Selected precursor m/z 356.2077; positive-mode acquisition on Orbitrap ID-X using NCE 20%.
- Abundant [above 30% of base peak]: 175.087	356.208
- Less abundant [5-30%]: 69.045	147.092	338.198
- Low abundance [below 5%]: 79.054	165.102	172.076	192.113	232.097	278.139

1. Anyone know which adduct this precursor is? [M+H]+
2. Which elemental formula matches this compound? C19H25N5O2
3. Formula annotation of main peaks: 338.198 C19H24N5O+, 175.087 C10H11N2O+, 147.092 C9H11N2+, 79.054 C6H7+, 69.045 C3H5N2+
4. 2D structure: Cc1nc(C2CC2)nc(C)c1C(=O)NC1CC(Cn2cccn2)CC1O
